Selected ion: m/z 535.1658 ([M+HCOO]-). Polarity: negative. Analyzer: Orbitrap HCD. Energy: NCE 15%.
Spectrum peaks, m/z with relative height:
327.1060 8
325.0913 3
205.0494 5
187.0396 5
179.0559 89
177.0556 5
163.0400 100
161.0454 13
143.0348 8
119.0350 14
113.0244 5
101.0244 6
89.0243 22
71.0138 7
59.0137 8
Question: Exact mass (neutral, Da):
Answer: 490.1686
Question: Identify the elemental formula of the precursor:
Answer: C22H31O15-
Question: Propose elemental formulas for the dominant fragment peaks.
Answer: 179.0559 C6H11O6-; 163.0400 C9H7O3-; 89.0243 C3H5O3-
Question: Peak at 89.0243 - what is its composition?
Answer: C3H5O3-
Question: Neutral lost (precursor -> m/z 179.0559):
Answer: C16H20O9
Question: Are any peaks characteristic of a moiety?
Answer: 113.0244 = hexuronic-acid or hexose ring fragment; 59.0137 = acetate or sugar cross-ring ion
Question: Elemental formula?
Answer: C21H30O13
Question: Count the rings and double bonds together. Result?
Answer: 7
Question: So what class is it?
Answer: Terpene glycosides
Question: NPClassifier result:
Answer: Terpenoids / Monoterpenoids
Question: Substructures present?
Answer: ketone, alcohol, glycoside
Question: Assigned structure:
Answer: CC1=CC(=O)C2(OC3OC(C)C(O)C(O)C3O)C=COC(OC3OC(CO)C(O)C(O)C3O)C12
Question: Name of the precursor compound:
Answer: Teucardoside
